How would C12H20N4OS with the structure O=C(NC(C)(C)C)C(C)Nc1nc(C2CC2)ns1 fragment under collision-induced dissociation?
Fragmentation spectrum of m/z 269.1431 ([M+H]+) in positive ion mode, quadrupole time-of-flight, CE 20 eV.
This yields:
101.018 (3), 168.060 (100), 195.070 (2), 196.055 (50), 213.081 (57), 269.144 (85)
CCS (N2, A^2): 167.0
